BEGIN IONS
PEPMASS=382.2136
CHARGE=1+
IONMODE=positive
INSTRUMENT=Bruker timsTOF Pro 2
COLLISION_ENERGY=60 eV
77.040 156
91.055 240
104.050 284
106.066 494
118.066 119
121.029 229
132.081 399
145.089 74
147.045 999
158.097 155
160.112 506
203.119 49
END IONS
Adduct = [M+H]+
Neutral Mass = 381.2052
Precursor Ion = C22H28N3O3+
Fragments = 160.112 C11H14N+, 147.045 C9H7O2+, 132.081 C9H10N+, 106.066 C7H8N+, 104.050 C7H6N+
Diagnostic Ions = 77.040 = phenyl
Formula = C22H27N3O3
Rdbe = 11
Groups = aniline nitrogen, urea, benzene ring, piperidine
Smiles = O=C(NC1CCN(c2ccccc2)CC1)N(C)CC1COc2ccccc2O1
